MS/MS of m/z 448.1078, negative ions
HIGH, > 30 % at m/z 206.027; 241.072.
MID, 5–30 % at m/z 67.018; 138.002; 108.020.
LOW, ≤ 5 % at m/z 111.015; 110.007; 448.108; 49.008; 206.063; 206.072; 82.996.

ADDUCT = [M-H]-
CANDIDATE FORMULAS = C17H20ClN9O2S (+0.3 ppm), C10H25ClF4N7O2PS (-0.4 ppm), C9H21ClF5N9O2S (+0.7 ppm), C22H19N5O4S (-1.6 ppm), C11H22Cl2F5N7O2 (+4.1 ppm); 140 CHNOPSFCl formulas within 5 ppm
FORMULA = C22H19N5O4S
PRECURSOR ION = C22H18N5O4S-
FRAGMENTS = 241.072 C12H9N4O2-; 206.027 C10H8NO2S-; 67.018 C4H3O-
SMILES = C(=O)(NC(C(=O)Nc1cn[nH]c1)c1ccccc1)c1sc(NC(=O)c2ccco2)cc1C
INSTRUMENT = Orbitrap ID-X
COLLISION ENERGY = NCE 20/30/60 merged
